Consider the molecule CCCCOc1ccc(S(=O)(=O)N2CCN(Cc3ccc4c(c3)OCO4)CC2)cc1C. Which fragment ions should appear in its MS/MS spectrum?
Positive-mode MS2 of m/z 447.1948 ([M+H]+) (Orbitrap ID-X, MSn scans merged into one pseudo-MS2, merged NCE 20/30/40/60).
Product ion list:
High: 135.044	51.023
Mid: 95.049	77.038	105.033	79.054	105.045
Low: 53.039
